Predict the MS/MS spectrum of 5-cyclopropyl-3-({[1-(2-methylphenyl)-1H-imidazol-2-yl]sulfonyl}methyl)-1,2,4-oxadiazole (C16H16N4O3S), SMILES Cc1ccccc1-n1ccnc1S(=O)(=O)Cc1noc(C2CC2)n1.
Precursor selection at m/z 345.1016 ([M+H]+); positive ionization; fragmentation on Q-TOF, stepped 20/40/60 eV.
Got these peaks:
69.034:11; 91.055:10; 103.055:6; 107.050:8; 116.050:16; 117.058:19; 118.065:20; 130.066:22; 156.069:9; 157.076:19; 159.092:89; 175.033:17; 177.048:6; 186.103:7; 187.033:16; 205.043:43; 223.054:100; 225.051:7; 277.076:8; 345.102:73
